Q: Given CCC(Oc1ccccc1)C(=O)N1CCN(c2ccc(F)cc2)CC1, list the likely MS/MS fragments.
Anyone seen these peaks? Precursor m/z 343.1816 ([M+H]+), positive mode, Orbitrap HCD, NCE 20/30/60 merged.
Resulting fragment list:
strong (>30%): 107.0488 [C7H7O+] 135.0802 [C9H11O+] 221.1450 [C13H18FN2+] 343.1812 [C20H24FN2O2+]
medium (5-30%): 79.0539 [C6H7+] 95.0487 [C6H7O+] 138.0710 [C8H9FN+] 150.0711 [C9H9FN+] 179.0978 [C10H12FN2+] 180.1058 [C10H13FN2+] 181.1135 [C10H14FN2+] 207.0929 [C11H12FN2O+] 249.1400 [C14H18FN2O+]
weak (<5%): 56.0493 [C3H6N+] 77.0383 [C6H5+] 98.0961 [C6H12N+] 105.0443 122.0396 [C7H5FN+] 136.0554 [C8H7FN+] 178.0901 [C10H11FN2+]
